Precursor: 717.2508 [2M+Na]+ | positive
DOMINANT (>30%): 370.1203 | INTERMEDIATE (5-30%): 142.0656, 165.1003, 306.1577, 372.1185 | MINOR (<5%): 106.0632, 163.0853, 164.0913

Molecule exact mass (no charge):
347.1304
Formula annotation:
C17H21N3O3S
Structure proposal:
CNC(=O)C1CCCCN1S(=O)(=O)Cc1cccc2cccnc12
Instrument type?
Bruker timsTOF Pro 2
CE:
stepped 20/40/60 eV
Collision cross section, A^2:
262.0
